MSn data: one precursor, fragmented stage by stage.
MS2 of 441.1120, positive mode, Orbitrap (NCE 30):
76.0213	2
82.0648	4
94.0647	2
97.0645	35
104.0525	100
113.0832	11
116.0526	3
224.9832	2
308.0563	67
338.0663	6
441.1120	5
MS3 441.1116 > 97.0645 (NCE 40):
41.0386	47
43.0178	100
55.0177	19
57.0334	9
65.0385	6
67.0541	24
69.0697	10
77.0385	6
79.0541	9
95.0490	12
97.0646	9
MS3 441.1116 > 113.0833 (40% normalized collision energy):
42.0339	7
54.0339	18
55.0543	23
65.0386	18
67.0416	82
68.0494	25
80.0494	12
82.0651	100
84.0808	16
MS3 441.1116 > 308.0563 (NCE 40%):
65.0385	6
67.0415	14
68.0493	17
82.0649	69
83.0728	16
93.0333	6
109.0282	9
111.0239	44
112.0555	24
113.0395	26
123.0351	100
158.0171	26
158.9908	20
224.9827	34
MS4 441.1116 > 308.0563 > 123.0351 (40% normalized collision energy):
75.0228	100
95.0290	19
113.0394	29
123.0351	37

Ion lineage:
C17H24F3N2O4S2+ -(C11H15F3N2O3S2)-> C6H9O+
C17H24F3N2O4S2+ -(C11H13F3NO3S2)-> C6H11NO+
C17H24F3N2O4S2+ -(C5H11NOS)-> C12H13F3NO3S+
Question: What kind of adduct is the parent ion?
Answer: [M+H]+
Question: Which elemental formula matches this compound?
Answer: C17H23F3N2O4S2
Question: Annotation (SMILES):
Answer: O=S(=O)(NCC1(N2CCSCC2)CCOCC1)c1ccccc1OC(F)(F)F
